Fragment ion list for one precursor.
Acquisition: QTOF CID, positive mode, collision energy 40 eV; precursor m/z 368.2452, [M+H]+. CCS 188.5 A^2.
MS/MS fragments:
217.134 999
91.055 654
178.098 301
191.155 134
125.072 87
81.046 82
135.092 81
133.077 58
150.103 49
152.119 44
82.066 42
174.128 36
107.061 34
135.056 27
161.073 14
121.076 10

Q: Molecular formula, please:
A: C21H29N5O
Q: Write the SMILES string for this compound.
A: O=C(NCC1CCN(Cc2ccccc2)C1)N1CCCCC1c1cn[nH]c1
